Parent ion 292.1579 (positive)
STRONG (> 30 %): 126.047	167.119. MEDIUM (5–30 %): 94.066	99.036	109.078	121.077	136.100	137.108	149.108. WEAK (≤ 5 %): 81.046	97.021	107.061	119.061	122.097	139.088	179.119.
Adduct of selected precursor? [M+H]+. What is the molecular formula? C14H18FN5O. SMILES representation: CCn1cc(C2OCCC2CNc2ncc(F)cn2)cn1. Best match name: rac-N-{[(2R,3S)-2-(1-ethyl-1H-pyrazol-4-yl)oxolan-3-yl]methyl}-5-fluoropyrimidin-2-amine. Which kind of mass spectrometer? Bruker timsTOF Pro 2. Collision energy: 40 eV. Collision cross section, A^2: 165.3.
